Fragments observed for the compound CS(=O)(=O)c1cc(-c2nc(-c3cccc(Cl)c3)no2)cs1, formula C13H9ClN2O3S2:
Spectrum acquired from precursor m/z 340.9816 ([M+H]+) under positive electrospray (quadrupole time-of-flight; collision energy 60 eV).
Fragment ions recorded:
68.980 139
69.987 29
80.980 52
81.988 666
84.975 42
109.983 999
188.968 316
